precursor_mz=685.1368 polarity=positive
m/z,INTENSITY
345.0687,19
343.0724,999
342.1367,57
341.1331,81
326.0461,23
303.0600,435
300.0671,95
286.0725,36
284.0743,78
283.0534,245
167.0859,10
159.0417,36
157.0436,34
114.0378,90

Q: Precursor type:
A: [2M+H]+
Q: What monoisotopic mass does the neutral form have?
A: 342.0650
Q: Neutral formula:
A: C15H13F3N2O2S
Q: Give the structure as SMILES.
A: Cc1sc(C(N)=O)cc1NC(=O)Cc1ccc(C(F)(F)F)cc1
Q: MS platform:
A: Bruker timsTOF Pro 2
Q: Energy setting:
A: stepped 20/40/60 eV
Q: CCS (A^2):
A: 246.5
